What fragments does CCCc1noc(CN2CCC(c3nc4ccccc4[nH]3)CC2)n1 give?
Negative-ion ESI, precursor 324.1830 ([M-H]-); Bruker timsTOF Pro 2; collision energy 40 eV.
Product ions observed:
117.0461 3
143.0612 12
157.0771 4
169.0775 24
200.1164 7
212.1187 100
